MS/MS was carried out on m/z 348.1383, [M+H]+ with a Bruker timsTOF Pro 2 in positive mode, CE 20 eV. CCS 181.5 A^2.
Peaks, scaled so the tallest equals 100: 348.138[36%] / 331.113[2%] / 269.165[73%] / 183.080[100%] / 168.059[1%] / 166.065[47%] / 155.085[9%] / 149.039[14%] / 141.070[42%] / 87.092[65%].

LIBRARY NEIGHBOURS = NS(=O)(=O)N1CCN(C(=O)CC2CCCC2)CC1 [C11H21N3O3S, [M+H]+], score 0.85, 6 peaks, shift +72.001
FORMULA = C17H21N3O3S
NAME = 4-[3-(naphthalen-2-yl)propanoyl]piperazine-1-sulfonamide
SMILES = NS(=O)(=O)N1CCN(C(=O)CCc2ccc3ccccc3c2)CC1
